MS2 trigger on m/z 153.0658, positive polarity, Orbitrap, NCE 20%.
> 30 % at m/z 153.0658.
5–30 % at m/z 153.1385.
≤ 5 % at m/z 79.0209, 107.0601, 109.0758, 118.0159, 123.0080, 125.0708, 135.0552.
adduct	[M+H]+
candidate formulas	C7H8N2O2 (-0.4 ppm)
formula	C7H8N2O2
rdbe	5
smiles	Cc1cc(C(=O)O)c(C)nn1
